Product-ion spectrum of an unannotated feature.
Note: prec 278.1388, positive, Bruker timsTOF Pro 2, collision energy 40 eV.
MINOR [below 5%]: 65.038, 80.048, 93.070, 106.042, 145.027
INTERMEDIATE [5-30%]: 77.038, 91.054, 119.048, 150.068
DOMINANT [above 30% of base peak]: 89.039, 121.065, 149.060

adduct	[M+H]+
neutral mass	277.1314
precursor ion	C15H20NO4+
fragments	150.068 C9H10O2+, 149.060 C9H9O2+, 121.065 C8H9O+, 119.048 C8H7O+, 91.054 C7H7+, 89.039 C7H5+, 77.038 C6H5+
diagnostic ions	91.054 = benzyl/tropylium, 77.038 = phenyl
formula	C15H19NO4
rdbe	7
groups	carboxylic acid, amide, methoxy, benzene ring
smiles	COCc1cccc(C(=O)N(C2CC2)C(C)C(=O)O)c1
name	2-{N-cyclopropyl-1-[3-(methoxymethyl)phenyl]formamido}propanoic acid
